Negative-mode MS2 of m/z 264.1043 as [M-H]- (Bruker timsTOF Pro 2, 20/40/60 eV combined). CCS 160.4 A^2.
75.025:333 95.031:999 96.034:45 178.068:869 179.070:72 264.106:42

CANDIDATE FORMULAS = C14H16FNO3 (+0.6 ppm), C9H17ClFN5O (+3.8 ppm), C9H20ClN5S (-4.6 ppm); 17 CHNOPSFCl formulas within 10 ppm
FORMULA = C14H16FNO3
SMILES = CC(CN(C(=O)c1ccccc1F)C1CC1)C(=O)O
